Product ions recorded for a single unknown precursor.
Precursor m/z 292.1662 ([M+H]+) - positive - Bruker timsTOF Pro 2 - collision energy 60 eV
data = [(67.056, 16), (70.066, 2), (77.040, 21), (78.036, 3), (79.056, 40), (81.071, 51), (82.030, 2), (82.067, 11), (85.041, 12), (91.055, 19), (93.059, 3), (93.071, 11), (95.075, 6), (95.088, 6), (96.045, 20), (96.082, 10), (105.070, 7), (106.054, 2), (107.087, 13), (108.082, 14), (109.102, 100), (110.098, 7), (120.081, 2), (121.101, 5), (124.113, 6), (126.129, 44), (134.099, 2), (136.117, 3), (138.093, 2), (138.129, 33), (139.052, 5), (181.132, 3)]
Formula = C15H21N3O3
Smiles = CCC1CCC2(CC1)NC(=O)N(Cc1cc(C)on1)C2=O
